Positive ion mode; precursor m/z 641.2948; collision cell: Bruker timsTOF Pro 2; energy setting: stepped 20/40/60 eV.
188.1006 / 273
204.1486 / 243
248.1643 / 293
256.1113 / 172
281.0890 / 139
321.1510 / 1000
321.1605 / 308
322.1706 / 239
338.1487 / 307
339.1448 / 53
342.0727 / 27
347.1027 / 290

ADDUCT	[2M+H]+
FORMULA	C16H18F2N4O
GROUPS	urea; benzene ring; pyrrolidine; pyrazole
SMILES	Cc1ccc(-n2cc(NC(=O)N3CCC(F)(F)C3)cn2)c(C)c1
